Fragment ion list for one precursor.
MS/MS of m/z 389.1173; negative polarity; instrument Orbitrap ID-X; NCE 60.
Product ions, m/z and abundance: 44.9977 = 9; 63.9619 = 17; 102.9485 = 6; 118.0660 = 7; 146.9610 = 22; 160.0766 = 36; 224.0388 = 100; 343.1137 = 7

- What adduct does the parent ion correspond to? [M+HCOO]-
- What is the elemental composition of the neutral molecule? C18H20N2O3S
- Structural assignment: CC(=O)N1CCc2cc(S(=O)(=O)NC(C)c3ccccc3)ccc21
